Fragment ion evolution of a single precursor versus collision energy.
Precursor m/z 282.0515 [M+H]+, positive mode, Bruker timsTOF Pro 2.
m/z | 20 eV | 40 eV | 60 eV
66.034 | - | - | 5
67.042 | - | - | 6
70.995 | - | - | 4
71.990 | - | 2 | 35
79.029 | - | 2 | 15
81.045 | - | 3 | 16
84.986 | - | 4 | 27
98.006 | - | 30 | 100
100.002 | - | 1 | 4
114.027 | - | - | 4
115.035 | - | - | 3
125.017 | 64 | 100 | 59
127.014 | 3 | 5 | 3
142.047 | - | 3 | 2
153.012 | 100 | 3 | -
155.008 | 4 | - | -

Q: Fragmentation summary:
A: 153.012 C6H5N2OS+; 125.017 C5H5N2S+; 81.045 C4H5N2+; 79.029 C4H3N2+; 71.990 C2H2NS+
Q: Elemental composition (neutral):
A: C12H9F2N3OS
Q: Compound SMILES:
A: O=C(CSc1ncccn1)Nc1ccc(F)c(F)c1
